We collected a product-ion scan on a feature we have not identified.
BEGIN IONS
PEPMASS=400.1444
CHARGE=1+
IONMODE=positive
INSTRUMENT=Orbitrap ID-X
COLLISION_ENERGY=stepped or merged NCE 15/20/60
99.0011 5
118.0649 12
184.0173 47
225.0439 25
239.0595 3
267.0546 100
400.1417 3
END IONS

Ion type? [M+H]+
What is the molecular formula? C19H21N5O3S
Which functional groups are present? amide, thioether, benzene ring, imidazole, pyrimidine
SMILES: c12c(nc(SCC(=O)N3CCCc4ccccc43)n1C)c(=O)n(C)c(=O)n2C
